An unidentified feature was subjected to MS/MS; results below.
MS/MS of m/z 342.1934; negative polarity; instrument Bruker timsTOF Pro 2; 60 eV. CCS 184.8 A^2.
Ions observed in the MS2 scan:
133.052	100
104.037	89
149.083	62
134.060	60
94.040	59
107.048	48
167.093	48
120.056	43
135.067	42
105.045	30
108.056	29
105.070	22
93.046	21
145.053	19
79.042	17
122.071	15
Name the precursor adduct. [M-H]-. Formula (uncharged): C18H25N5O2. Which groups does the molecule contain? amide; methoxy; tertiary amine; benzene ring; pyrrolidine. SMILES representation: COC1CN(CC(=O)NCCc2ccccc2C)CC1c1c[nH]nn1.
